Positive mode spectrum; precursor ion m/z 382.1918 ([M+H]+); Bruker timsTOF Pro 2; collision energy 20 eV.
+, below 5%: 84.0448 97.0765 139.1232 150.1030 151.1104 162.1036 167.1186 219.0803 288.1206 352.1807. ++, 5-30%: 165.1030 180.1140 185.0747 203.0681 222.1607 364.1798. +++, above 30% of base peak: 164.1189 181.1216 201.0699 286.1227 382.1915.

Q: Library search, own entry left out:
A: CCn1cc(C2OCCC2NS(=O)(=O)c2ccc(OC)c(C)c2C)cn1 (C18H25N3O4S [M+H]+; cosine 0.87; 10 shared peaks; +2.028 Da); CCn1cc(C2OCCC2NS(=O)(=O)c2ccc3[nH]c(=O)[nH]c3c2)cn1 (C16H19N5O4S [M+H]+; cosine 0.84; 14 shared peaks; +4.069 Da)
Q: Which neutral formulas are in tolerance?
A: C17H27N5O3S (+2.8 ppm), C15H29F5NO2P (-2.8 ppm), C15H29F2N5S2 (+3.4 ppm), C14H25F2N5O5 (+5.6 ppm); 61 CHNOPSFCl formulas within 10 ppm
Q: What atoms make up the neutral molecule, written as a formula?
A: C17H27N5O3S
Q: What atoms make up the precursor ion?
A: C17H28N5O3S+
Q: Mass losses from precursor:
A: H2O (water) to 364.1798
Q: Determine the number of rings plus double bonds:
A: 7
Q: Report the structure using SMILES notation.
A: CCc1nn(C)c(CC)c1S(=O)(=O)NC1CCOC1c1cnn(CC)c1
